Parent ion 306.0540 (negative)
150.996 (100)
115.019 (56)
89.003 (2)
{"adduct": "[M-H]-", "formula": "C15H14ClNO4", "fragments": "150.996 C8H4ClO-; 115.019 C8H3O-", "smiles": "O=C(O)C1CCCN(C(=O)c2cc3cc(Cl)ccc3o2)C1", "name": "1-(5-chloro-1-benzofuran-2-carbonyl)piperidine-3-carboxylic acid", "instrument": "Bruker timsTOF Pro 2", "collision_energy": "60 eV", "ccs": "173.7"}
